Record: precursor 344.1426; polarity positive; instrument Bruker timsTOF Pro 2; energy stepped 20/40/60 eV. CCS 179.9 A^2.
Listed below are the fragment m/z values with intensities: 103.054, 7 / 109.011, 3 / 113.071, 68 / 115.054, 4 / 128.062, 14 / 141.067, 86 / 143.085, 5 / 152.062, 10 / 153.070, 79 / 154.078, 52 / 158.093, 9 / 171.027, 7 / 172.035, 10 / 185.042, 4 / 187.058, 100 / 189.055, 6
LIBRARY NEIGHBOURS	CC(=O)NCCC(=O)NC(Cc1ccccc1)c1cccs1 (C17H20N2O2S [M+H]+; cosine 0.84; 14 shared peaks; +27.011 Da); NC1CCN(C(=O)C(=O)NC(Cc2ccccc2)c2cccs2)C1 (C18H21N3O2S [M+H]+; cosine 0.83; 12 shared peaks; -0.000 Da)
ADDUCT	[M+H]+
CANDIDATE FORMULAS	C18H21N3O2S (-0.4 ppm), C14H24ClF2NO4 (-2.5 ppm), C12H24Cl2FN5O (+3.3 ppm), C18H18FN3O3 (+6.1 ppm), C12H19FN7O2P (+9.1 ppm); 59 CHNOPSFCl formulas within 10 ppm
FORMULA	C18H21N3O2S
SMILES	c1ccccc1CC(NC(=O)CN1CCCNC1=O)c1cccs1
